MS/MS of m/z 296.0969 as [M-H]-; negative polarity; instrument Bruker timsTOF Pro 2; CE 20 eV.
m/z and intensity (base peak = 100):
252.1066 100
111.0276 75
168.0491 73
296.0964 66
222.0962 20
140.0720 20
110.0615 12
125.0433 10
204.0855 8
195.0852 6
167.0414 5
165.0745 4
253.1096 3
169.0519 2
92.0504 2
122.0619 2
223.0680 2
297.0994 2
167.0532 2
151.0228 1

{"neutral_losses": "CO2 (carbon dioxide) to 252.1066", "formula": "C14H19NO4S", "rdbe": "6", "smiles": "CCc1ccc(C(=O)N(CC(=O)O)C2CCOCC2)s1"}
